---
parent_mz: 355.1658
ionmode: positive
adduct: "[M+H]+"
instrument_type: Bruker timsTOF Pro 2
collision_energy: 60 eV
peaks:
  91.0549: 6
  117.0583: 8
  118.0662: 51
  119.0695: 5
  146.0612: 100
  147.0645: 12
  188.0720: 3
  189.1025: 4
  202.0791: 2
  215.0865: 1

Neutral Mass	354.1580
Candidate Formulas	C20H28ClFS (+0.3 ppm), C20H22N2O4 (+1.6 ppm), C17H29ClF2OS (-3.0 ppm), C23H24ClF (+9.8 ppm); 66 CHNOPSFCl formulas within 10 ppm
Formula	C20H22N2O4
Fragments	146.0612 C9H8NO+, 118.0662 C8H8N+, 117.0583 C8H7N+
Rdbe	11
Groups	amide, methoxy, benzene ring
Smiles	COc1ccc(OCCNC(=O)c2ccc3c(c2)CCN3C(C)=O)cc1
Name	1-acetyl-N-[2-(4-methoxyphenoxy)ethyl]-2,3-dihydro-1H-indole-5-carboxamide
